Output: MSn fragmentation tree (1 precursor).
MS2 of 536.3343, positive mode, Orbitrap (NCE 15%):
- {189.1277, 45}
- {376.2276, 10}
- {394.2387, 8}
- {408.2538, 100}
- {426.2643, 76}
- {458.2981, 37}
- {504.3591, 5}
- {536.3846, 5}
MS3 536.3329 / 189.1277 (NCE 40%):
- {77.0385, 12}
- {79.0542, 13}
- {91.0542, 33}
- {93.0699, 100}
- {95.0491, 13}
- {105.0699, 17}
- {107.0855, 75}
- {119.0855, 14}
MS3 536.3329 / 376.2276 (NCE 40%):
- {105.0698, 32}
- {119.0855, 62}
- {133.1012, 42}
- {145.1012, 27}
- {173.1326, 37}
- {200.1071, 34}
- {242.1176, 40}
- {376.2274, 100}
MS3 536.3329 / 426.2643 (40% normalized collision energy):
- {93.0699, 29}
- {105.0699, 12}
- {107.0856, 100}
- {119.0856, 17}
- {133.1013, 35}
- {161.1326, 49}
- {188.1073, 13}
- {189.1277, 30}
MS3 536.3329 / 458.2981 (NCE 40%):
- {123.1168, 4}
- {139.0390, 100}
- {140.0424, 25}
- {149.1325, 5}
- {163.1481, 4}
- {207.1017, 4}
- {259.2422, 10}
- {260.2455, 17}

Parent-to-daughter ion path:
C28H46N3O7+, minus C2H10N2O3 gives C26H36NO4+
ADDUCT	[M+NH4]+
FORMULA	C28H42N2O7
CLASS	Phenylpropanoids and polyketides > Macrolactams
SMILES	O(C)C1CC(C)Cc2cc(O)cc(c2)NC(=O)C(C)=CCCC(OC)C(OC(N)=O)C(C)=CC(C)C1O
MAIN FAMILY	Streptomycetaceae
